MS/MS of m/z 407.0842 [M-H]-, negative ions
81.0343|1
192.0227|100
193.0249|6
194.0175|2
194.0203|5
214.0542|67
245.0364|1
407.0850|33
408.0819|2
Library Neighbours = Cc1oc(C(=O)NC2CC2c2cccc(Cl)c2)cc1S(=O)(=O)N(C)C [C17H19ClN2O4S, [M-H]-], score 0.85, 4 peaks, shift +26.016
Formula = C19H21ClN2O4S
Smiles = c1ccc(Cl)cc1C1CC1NC(=O)c1cc(S(=O)(=O)N2CCCC2)c(C)o1
Instrument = Bruker timsTOF Pro 2
Collision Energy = 20 eV
Ccs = 195.9
